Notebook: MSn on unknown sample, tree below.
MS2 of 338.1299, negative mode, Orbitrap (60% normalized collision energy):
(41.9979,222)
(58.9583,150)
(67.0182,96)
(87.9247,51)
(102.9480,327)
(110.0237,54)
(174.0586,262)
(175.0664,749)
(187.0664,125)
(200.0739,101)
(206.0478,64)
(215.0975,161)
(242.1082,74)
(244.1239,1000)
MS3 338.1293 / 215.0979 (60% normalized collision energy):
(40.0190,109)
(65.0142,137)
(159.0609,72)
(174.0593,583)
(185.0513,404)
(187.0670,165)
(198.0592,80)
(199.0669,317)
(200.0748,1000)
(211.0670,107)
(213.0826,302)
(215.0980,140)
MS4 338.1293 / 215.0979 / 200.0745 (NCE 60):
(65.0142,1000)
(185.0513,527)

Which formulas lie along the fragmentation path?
C19H17FN3O2-, minus C6H5NO2 gives C13H12FN2-, minus CH3 gives C12H9FN2-
{"adduct": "[M-H]-", "formula": "C19H18FN3O2", "name": "3-[3-(4-FLUOROPHENYL)-1H-PYRAZOL-5-YL]-1-(FURAN-3-CARBONYL)PIPERIDINE", "smiles": "O=C(c1ccoc1)N1CCCC(c2cc(-c3ccc(F)cc3)n[nH]2)C1"}
